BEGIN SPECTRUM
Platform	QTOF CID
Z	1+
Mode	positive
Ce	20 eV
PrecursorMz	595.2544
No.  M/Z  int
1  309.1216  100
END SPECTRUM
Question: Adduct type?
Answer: [2M+Na]+
Question: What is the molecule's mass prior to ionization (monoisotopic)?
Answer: 286.1317
Question: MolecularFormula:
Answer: C16H18N2O3
